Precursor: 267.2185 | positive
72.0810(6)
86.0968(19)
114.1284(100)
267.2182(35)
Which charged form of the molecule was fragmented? [M+H]+. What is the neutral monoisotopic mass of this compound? 266.2107. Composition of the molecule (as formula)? C14H26N4O. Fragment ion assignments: 114.1284 C7H16N+, 86.0968 C5H12N+, 72.0810 C4H10N+. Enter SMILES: CCCN(CCC)CC(=O)Nc1c(C)nn(C)c1C. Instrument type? Bruker timsTOF Pro 2. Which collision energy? 20/40/60 eV combined. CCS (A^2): 166.1.
